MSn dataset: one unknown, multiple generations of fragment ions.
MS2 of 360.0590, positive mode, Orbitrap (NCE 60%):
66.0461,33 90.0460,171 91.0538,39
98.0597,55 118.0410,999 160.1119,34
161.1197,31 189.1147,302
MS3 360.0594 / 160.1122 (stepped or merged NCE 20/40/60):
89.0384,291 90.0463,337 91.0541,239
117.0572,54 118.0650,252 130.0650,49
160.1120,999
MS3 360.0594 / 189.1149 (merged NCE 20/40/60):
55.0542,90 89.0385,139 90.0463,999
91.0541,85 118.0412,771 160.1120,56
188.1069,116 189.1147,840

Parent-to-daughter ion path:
C18H19BrNO2+, minus C7H5BrO2 gives C11H14N+
C18H19BrNO2+, minus C6H4BrO gives C12H15NO+
1. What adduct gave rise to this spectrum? [M+H]+
2. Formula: C18H18BrNO2
3. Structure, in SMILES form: N1(C(=O)c2ccc(COc3ccc(Br)cc3)cc2)CCCC1
